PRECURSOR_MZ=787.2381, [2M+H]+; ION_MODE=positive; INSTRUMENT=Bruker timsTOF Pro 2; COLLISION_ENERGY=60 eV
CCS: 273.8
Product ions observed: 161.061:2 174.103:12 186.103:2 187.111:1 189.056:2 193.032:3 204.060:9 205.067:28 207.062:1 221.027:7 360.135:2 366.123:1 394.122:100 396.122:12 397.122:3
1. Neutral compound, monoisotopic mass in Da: 393.1147
2. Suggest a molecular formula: C21H19N3O3S
3. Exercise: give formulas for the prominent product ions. 394.122 C21H20N3O3S+; 204.060 C10H10N3S+; 174.103 C10H12N3+
4. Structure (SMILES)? c1cc(C)ccc1-n1c(C)nnc1SCc1cc(=O)oc2cc(OC)ccc12
